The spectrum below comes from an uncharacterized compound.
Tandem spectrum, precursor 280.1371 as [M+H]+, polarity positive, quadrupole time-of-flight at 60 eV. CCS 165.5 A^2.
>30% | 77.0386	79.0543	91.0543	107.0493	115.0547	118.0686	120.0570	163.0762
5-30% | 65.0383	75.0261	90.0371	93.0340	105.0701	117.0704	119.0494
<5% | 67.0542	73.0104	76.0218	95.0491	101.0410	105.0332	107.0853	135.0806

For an [M+H]+ ion, the uncharged species has mass 280.1371 - 1.0073 = 279.1298 Da.
Exam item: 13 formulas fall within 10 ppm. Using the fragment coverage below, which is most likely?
C15H21NO2S +1.9 ppm, 100%
C8H18FN7OS +7.4 ppm, 96%
C15H18FNO3 +9.9 ppm, 84%
Fragments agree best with C15H21NO2S, which has 6 rings plus double bonds and a +1.9 ppm error.
Main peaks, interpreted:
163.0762 C10H11O2+, loss of C5H11NS
120.0570 C8H8O+, loss of C7H14NOS
115.0547 C9H7+, loss of C6H15NO2S
91.0543 C7H7+, loss of C8H15NO2S; benzyl/tropylium
77.0386 C6H5+, loss of C9H17NO2S; phenyl
In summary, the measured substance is CC(C)c1ccc(O)c(C(=O)N2CCCSCC2)c1, of composition C15H21NO2S.
